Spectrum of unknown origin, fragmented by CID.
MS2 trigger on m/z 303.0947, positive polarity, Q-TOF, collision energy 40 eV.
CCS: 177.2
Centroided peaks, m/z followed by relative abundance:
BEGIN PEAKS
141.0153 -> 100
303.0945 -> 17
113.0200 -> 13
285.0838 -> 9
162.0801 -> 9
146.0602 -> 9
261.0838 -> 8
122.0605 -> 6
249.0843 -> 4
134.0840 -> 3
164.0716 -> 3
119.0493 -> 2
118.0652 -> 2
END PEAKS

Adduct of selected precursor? [M+H]+. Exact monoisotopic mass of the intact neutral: 302.0867. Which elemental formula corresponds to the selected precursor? C16H13F2N2O2+. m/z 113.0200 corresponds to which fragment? C6H3F2+. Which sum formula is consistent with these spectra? C16H12F2N2O2. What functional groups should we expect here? amide, lactam, benzene ring, aryl fluoride. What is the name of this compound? 3,5-difluoro-N-(2-oxo-1,2,3,4-tetrahydroquinolin-6-yl)benzamide. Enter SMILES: O=C1CCc2cc(NC(=O)c3cc(F)cc(F)c3)ccc2N1.
